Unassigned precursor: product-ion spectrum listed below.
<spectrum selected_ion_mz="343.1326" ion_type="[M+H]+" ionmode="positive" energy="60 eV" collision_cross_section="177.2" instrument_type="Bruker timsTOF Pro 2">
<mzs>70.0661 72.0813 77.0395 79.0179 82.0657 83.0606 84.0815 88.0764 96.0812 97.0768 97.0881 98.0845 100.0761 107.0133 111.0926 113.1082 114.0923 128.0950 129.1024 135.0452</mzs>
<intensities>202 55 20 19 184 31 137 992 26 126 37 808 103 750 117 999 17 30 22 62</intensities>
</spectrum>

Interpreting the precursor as [M+H]+ gives M = 343.1326 - 1.0073, i.e. 342.1253 Da.
Formula: C15H22N2O5S, +1.1 ppm, RDBE 6 (one of 72 candidates at 10 ppm).
Main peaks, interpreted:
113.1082 C6H13N2+, loss of C9H10O5S
111.0926 C6H11N2+, loss of C9H12O5S
107.0133 C6H3O2+, loss of C9H20N2O3S
98.0845 C5H10N2+, loss of C10H13O5S
97.0768 C5H9N2+, loss of C10H14O5S
88.0764 C4H10NO+, loss of C11H13NO4S
84.0815 C5H10N+, loss of C10H13NO5S
82.0657 C5H8N+, loss of C10H15NO5S
70.0661 C4H8N+, loss of C11H15NO5S
Bond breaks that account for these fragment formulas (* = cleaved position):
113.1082 *CN1CCN(*)C(C)C1
111.0926 *CN1CCN(*)C(C)C1
98.0845 *N1CCN(*)C(C)C1
97.0768 *N1CCN(*)C(C)C1
Everything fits CC1CN(CCO)CCN1S(=O)(=O)c1cccc2c1OCCO2, a C15H22N2O5S molecule.
Record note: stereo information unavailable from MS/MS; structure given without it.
